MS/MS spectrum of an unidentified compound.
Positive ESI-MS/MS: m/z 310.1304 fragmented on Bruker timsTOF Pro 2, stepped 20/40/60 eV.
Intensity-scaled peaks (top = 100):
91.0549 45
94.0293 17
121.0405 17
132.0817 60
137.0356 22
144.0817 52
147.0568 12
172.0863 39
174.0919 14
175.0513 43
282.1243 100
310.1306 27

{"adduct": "[M+H]+", "neutral_mass": "309.1226", "precursor_ion": "C16H16N5O2+", "formula": "C16H15N5O2", "smiles": "Cc1cccc(-n2nnc(C(=O)Nc3ncccc3O)c2C)c1"}
